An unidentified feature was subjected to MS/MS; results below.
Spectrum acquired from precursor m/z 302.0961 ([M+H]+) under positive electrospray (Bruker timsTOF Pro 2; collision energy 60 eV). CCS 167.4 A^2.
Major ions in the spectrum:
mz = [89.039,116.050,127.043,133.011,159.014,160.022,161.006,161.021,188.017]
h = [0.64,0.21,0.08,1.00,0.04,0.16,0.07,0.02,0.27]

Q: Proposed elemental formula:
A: C15H15N3O2S
Q: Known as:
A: 2-[1-(5-phenyl-1,3-thiazole-4-carbonyl)azetidin-3-yl]acetamide
Q: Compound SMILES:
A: NC(=O)CC1CN(C(=O)c2ncsc2-c2ccccc2)C1
